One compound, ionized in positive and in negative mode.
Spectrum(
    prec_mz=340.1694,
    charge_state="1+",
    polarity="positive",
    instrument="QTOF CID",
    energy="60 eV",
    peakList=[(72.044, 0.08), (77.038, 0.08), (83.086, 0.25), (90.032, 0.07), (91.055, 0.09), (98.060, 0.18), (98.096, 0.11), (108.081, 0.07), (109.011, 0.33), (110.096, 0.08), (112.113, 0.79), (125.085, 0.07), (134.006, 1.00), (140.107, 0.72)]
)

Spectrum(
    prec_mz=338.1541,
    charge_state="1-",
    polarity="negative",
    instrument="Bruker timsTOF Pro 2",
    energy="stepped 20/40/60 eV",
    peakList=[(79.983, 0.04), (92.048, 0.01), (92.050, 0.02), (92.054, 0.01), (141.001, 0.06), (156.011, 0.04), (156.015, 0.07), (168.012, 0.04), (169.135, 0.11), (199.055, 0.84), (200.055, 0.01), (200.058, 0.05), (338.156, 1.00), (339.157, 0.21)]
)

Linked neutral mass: 339.1621 from 340.1694 as [M+H]+; 339.1614 from 338.1541 as [M-H]-
MolecularFormula:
C16H25N3O3S
Label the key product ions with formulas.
from the [M+H]+ precursor, 140.107 C8H14NO+, 134.006 C7H4NS+, 112.113 C7H14N+, 109.011 C6H5S+, 83.086 C6H11+
In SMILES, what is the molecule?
CN1CCC(C(=O)N(C)Cc2ccccc2S(N)(=O)=O)CC1C
